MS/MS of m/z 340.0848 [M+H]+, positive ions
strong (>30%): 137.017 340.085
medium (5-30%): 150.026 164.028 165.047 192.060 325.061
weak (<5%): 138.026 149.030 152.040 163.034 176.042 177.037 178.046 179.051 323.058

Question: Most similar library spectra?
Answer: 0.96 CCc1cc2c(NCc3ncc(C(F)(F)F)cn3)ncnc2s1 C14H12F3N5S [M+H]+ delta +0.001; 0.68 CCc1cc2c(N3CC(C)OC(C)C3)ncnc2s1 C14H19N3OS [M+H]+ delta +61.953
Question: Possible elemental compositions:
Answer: C14H12F3N5S (+2.9 ppm), C19H9N5O2 (+5.6 ppm), C11H19ClN3O5P (+7.2 ppm); 88 CHNOPSFCl formulas within 10 ppm
Question: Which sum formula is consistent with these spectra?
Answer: C14H12F3N5S
Question: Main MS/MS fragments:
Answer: 165.047 C8H9N2S+, 164.028 C7H6N3S+, 137.017 C6H5N2S+
Question: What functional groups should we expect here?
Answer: thiophene, pyrimidine, trifluoromethyl
Question: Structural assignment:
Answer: CCc1cc2c(NCc3nccc(C(F)(F)F)n3)ncnc2s1
Question: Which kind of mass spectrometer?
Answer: Bruker timsTOF Pro 2
Question: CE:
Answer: stepped 20/40/60 eV
Question: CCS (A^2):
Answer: 174.4
